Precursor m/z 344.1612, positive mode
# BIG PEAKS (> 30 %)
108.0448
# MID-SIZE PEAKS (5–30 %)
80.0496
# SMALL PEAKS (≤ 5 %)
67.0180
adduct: [M+H]+
candidate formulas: C18H21N3O4 (+2.1 ppm), C14H25F3NO3P (+4.4 ppm), C11H18FN9O3 (+6.6 ppm), C13H27F2N3OS2 (-7.1 ppm); 51 CHNOPSFCl formulas within 10 ppm
formula: C18H21N3O4
fragments: 108.0448 C6H6NO+; 80.0496 C5H6N+
groups: amide, lactam, methoxy, benzene ring
smiles: COc1cc(OC)cc(N2CCC(NC(=O)c3cc[nH]c3C)C2=O)c1
instrument: Bruker timsTOF Pro 2
collision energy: 60 eV
ccs: 188.0
